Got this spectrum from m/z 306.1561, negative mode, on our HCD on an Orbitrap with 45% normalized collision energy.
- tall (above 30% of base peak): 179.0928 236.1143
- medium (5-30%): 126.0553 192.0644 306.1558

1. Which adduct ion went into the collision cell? [M-H]-
2. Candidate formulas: C12H23F2N5S (-2.8 ppm), C14H21N5O3 (-3.5 ppm), C12H20F3N5O (+4.5 ppm); 8 CHNOPSFCl formulas within 5 ppm
3. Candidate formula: C14H21N5O3
4. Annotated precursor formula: C14H20N5O3-
5. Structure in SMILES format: CCCC(=O)NCC(=O)Nc1cnc(N2CCOCC2)nc1
